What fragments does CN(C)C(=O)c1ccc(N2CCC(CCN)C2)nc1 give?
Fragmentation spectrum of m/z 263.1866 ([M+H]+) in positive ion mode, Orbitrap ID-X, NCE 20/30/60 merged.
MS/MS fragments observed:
41.039	46
44.050	58
56.050	88
69.070	146
70.065	63
72.044	192
98.096	999
121.040	169
135.055	97
149.071	48
166.098	53
173.071	94
178.098	110
218.129	748
246.160	920
263.187	712
